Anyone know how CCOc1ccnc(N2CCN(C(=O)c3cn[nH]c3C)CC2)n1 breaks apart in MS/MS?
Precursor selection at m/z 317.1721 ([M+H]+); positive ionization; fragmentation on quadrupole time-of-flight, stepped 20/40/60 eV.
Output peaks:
#1 82.0289	3 C4H4NO+
#2 109.0399	100 C5H5N2O+
#3 138.0667	32 C6H8N3O+
#4 164.0823	3 C8H10N3O+
#5 166.0980	8 C8H12N3O+
#6 181.1091	4 C8H13N4O+
#7 209.1401	83 C10H17N4O+
#8 317.1723	47 C15H21N6O2+
